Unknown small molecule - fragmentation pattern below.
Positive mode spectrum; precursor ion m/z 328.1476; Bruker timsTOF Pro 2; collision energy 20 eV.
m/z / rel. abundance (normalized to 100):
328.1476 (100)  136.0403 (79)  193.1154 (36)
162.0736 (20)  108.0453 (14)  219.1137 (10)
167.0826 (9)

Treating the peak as [M+H]+ leaves a neutral of 328.1476 - 1.0073 = 327.1403 Da.
Formula: C15H19F2N3O3, +2.7 ppm, RDBE 7 (one of 41 candidates at 10 ppm).
Proposed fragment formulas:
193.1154 C8H15F2N2O+, loss of C7H5NO2
162.0736 C7H10F2NO+, loss of C8H10N2O2
Formula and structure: C15H19F2N3O3; CN(C(=O)c1conc1C1CC1)C1CC(NC(=O)C(C)(F)F)C1
